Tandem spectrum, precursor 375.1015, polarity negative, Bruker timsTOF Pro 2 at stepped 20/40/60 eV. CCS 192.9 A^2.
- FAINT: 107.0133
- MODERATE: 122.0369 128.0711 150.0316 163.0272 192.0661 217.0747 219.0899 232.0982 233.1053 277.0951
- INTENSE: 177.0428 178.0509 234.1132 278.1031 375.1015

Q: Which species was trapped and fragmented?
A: [M-H]-
Q: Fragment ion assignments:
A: 278.1031 C14H16NO5-; 234.1132 C13H16NO3-; 178.0509 C9H8NO3-; 177.0428 C9H7NO3-; 163.0272 C8H5NO3-
Q: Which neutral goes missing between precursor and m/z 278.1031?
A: C4H3NS
Q: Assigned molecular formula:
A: C18H20N2O5S
Q: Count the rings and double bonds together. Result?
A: 10
Q: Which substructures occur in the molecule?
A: carboxylic acid, amide, methoxy, benzene ring, piperidine, thiazole
Q: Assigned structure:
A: COc1cc(C(=O)N2CCCC(C(=O)O)C2)ccc1OCc1cscn1
